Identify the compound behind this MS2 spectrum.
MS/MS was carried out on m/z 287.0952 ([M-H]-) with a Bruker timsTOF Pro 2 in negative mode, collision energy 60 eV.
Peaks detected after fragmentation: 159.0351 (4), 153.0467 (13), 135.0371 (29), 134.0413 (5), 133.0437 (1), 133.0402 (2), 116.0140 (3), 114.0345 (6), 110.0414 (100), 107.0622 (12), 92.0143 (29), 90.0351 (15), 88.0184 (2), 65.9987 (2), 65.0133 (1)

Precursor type [M-H]-; M(neutral) = 287.0952 + 1.0073 = 288.1025 Da.
Taking C14H13FN4O2 from the 38 candidates at 10 ppm (+0.8 ppm error, RDBE 10).
Assign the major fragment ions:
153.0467 C7H6FN2O-, loss of C7H6N2O
135.0371 C7H4FN2-, loss of C7H8N2O2
110.0414 C6H5FN-, loss of C8H7N3O2
92.0143 C5H2NO-, loss of C9H10FN3O
90.0351 C6H4N-, loss of C8H8FN3O2
Match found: C14H13FN4O2 / NC(=O)c1ccc(NC(=O)c2cc(C3CC3)[nH]n2)cc1F
